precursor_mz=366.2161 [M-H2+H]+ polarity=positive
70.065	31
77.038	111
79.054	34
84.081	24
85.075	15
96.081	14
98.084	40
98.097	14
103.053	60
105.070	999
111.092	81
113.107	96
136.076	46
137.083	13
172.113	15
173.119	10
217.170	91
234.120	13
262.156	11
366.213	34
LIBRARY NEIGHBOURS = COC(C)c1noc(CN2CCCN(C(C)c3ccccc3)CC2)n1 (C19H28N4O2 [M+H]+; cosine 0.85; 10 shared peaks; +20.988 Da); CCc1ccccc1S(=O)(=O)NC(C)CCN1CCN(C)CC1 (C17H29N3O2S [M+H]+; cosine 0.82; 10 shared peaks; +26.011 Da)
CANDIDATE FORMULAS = C17H29F4N3O (-0.5 ppm), C16H34ClN3O4 (+1.9 ppm), C22H29N3O2 (-4.1 ppm), C17H37NO3S2 (+8.1 ppm); 30 CHNOPSFCl formulas within 10 ppm
FORMULA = C22H29N3O2
PRECURSOR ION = C22H28N3O2+
SMILES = COc1cccc(NC(=O)CN2CCCN(Cc3ccccc3C)CC2)c1
INSTRUMENT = Bruker timsTOF Pro 2
COLLISION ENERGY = stepped 20/40/60 eV
CCS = 195.0
